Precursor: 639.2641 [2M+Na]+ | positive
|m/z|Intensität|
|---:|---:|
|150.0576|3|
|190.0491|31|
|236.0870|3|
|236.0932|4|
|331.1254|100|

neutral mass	308.1372
formula	C15H20N2O5
fragments	236.0932 C12H14NO4+; 190.0491 C10H8NO3+
rdbe	7
smiles	O=C(O)CN(C(=O)CCn1ccccc1=O)C1CCOCC1
instrument	Bruker timsTOF Pro 2
collision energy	40 eV
ccs	241.8
